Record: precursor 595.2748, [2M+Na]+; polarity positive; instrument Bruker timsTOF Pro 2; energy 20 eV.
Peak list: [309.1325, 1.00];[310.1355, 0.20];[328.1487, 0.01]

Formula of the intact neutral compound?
C15H18N4O2
